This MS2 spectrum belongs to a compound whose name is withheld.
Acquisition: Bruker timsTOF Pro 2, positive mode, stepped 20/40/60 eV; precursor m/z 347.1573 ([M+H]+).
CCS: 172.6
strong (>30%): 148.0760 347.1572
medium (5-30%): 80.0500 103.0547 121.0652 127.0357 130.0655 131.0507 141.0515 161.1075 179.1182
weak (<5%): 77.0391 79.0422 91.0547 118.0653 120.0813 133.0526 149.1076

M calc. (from [M+H]+): 347.1573 - 1.0073 = 346.1500 Da
Mass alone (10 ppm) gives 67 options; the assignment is C19H20F2N2O2, error +2.1 ppm, RDBE 10.
What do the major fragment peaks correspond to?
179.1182 C10H15N2O+, loss of C9H6F2O
161.1075 C10H13N2+, loss of C9H8F2O2
148.0760 C9H10NO+, loss of C10H11F2NO
141.0515 C8H7F2+, loss of C11H14N2O2
130.0655 C9H8N+, loss of C10H13F2NO2
127.0357 C7H5F2+, loss of C12H16N2O2
121.0652 C8H9O+, loss of C11H12F2N2O
103.0547 C8H7+, loss of C11H14F2N2O2
80.0500 C5H6N+, loss of C14H15F2NO2
Candidate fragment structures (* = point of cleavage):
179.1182 *N(C)C1CCOC1c1cccnc1
148.0760 *C1CCOC1c1cccnc1
141.0515 *CCc1ccc(F)cc1F
127.0357 *Cc1ccc(F)cc1F
So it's CN(C(=O)CCc1ccc(F)cc1F)C1CCOC1c1cccnc1, which fits C19H20F2N2O2.
